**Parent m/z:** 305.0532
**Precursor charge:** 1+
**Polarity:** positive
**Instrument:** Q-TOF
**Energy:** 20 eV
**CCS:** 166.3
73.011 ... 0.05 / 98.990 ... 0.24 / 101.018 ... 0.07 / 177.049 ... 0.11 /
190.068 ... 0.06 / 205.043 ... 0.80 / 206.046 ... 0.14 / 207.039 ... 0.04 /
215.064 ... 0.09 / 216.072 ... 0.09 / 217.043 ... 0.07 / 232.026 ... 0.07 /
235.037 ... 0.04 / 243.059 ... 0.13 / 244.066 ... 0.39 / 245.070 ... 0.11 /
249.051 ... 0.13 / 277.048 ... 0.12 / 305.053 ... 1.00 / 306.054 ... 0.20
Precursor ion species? [M+H]+. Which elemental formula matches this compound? C13H12N4OS2. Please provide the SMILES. s1nnc(C)c1C(=O)Nc1sc2c(c1C#N)CCCC2.
